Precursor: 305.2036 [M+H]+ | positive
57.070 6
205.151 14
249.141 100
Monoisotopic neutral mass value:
304.1962
Which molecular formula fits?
C15H26F2N2O2
What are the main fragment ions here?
249.141 C11H19F2N2O2+; 205.151 C10H19F2N2+; 57.070 C4H9+
Telltale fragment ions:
57.070 = butyl cation
Translate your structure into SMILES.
CC(C)(C)OC(=O)N1CCC(N2CCCCC2)C(F)(F)C1
MS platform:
Orbitrap ID-X
Collision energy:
NCE 30%
